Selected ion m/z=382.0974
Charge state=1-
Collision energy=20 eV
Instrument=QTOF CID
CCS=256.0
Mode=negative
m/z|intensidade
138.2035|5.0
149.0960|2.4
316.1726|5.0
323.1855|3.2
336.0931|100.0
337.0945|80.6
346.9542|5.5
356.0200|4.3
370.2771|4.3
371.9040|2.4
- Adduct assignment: [M+HCOO]-
- Candidate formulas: C16H17ClFN3O2 (-0.4 ppm), C9H16F5N5OS (-1.1 ppm), C13H21Cl2F4N (+1.4 ppm), C10H20N5O4PS (+5.4 ppm), C13H17F2NO7 (+5.6 ppm); 73 CHNOPSFCl formulas within 10 ppm
- Which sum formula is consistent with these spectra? C16H17ClFN3O2
- Best-matching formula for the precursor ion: C17H18ClFN3O4-
- Major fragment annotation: 336.0931 C16H16ClFN3O2-
- What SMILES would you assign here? O=C(NCCc1ncc[nH]1)C1CCOC1c1ccc(Cl)c(F)c1
